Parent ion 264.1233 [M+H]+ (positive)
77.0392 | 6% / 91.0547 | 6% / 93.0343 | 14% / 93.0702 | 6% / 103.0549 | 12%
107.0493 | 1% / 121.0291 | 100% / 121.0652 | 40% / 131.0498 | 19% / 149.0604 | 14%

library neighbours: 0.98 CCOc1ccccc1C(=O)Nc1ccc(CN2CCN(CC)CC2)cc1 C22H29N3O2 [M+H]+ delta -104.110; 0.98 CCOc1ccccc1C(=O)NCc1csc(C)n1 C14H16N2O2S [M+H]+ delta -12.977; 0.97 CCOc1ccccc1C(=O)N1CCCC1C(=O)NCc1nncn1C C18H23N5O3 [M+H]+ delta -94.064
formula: C14H17NO4
precursor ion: C14H18NO4+
diagnostic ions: 77.0392 = phenyl
name: 1-(2-ethoxybenzoyl)pyrrolidine-2-carboxylic acid
smiles: CCOc1ccccc1C(=O)N1CCCC1C(=O)O
instrument: Bruker timsTOF Pro 2
collision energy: 40 eV
ccs: 154.7
